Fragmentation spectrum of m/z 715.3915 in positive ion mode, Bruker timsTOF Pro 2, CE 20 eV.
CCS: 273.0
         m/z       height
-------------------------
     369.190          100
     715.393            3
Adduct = [2M+Na]+
Formula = C18H26N4O3
